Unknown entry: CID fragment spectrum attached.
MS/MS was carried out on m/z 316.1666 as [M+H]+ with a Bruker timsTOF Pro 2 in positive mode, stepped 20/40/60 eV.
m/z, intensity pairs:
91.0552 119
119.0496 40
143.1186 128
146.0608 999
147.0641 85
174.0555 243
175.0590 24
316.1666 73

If [M+H]+ is correct, the neutral compound is 316.1666 - 1.0073 = 315.1593 Da.
For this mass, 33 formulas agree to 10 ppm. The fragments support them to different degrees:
C10H21N9OS +1.1 ppm, 93%
C8H23FN7O3P +2.9 ppm, 89%
C17H21N3O3 +3.3 ppm, 99%
C11H22N7O2P +6.5 ppm, 84%
Fragment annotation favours C17H21N3O3, with a +3.3 ppm error and RDBE of 9.
Assign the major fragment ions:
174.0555 C10H8NO2+, loss of C7H14N2O
146.0608 C9H8NO+, loss of C8H14N2O2
143.1186 C7H15N2O+, loss of C10H7NO2
119.0496 C8H7O+, loss of C9H15N3O2
91.0552 C7H7+, loss of C10H15N3O3; benzyl/tropylium
Annotation: CNC(=O)C1CCCN(C(=O)CN2Cc3ccccc3C2=O)C1, C17H21N3O3
